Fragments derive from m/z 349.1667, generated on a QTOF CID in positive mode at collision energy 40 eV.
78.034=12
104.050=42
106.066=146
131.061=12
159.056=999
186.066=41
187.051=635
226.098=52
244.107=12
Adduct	[M+H]+
Formula	C20H20N4O2
Precursor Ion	C20H21N4O2+
Rdbe	13
Smiles	CC(c1ccccn1)N(C(=O)c1nn(C)c2ccccc2c1=O)C1CC1
